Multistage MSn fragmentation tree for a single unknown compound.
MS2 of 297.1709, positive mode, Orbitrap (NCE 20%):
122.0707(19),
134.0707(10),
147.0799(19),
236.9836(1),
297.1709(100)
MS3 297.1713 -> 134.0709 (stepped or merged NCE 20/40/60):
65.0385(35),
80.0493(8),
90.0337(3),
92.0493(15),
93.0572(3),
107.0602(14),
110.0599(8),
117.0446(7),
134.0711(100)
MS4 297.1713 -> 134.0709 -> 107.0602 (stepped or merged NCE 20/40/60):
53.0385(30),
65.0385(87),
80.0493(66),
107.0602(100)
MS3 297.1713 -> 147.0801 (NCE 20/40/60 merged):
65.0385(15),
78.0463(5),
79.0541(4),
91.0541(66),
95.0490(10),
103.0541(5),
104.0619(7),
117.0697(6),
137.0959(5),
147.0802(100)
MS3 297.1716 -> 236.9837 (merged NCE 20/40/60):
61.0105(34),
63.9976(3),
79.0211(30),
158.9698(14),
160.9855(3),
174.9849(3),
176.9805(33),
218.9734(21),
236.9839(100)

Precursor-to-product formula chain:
C17H21N4O+ -(C10H13NO)-> C7H8N3+ -(CHN)-> C6H7N2+
C17H21N4O+ -(C7H10N4)-> C10H11O+
Question: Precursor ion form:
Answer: [M+H]+
Question: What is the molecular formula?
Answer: C17H20N4O
Question: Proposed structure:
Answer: CC(C)c1ccc(C(=O)N2CCc3nc(N)ncc3C2)cc1
